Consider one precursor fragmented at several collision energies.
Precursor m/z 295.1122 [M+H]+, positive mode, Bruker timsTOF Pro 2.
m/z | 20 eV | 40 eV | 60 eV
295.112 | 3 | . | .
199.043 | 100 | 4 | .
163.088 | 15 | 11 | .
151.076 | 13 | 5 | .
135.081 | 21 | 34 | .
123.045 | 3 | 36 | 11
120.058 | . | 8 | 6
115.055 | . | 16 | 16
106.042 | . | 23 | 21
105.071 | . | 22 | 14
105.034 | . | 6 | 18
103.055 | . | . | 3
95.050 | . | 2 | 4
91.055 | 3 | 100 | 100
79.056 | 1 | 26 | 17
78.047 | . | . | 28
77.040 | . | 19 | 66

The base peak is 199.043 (C9H11O3S+) when the collision energy is low and 91.055 (C7H7+) when it is high.
Q: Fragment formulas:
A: 199.043 C9H11O3S+; 135.081 C9H11O+; 115.055 C9H7+; 106.042 C7H6O+; 105.071 C8H9+; 105.034 C7H5O+; 91.055 C7H7+; 79.056 C6H7+
Q: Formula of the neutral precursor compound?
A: C14H18N2O3S
Q: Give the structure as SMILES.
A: CCOc1ccc(S(=O)(=O)n2nc(C)cc2C)cc1C
Q: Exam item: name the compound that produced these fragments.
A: 1-(4-ethoxy-3-methylbenzenesulfonyl)-3,5-dimethyl-1H-pyrazole
